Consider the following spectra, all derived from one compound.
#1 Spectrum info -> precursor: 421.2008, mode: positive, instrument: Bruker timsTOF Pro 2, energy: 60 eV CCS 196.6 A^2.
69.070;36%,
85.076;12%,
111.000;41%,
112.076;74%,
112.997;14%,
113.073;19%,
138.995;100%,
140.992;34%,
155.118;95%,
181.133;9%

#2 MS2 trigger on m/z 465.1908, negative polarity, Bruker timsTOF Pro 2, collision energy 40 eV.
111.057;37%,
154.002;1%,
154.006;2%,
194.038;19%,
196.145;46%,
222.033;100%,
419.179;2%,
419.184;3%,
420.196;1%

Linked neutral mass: 420.1935 from 421.2008 as [M+H]+, 420.1926 from 465.1908 as [M+HCOO]-
- Elemental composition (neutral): C21H29ClN4O3
- What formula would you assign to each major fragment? from the [M+HCOO]- precursor, 222.033 C11H9ClNO2-; 196.145 C10H18N3O-; 194.038 C10H9ClNO-; 111.057 C5H7N2O-
- 2D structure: O=C(NCCCC(=O)N1CCN(C(=O)N2CCCCC2)CC1)c1ccc(Cl)cc1
